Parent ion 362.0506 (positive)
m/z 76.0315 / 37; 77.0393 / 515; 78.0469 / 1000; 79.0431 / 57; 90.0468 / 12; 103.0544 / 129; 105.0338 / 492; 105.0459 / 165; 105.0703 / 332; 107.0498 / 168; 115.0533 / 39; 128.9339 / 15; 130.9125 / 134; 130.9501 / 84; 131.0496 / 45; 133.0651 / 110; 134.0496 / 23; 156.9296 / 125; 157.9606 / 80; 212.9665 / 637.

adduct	[M+H]+
formula	C16H16BrN3O2
groups	amide; benzene ring; pyrazole; aryl bromide
smiles	O=C(NCC1Cc2ccccc2O1)c1[nH]nc(C2CC2)c1Br
instrument	Bruker timsTOF Pro 2
collision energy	60 eV
ccs	172.9
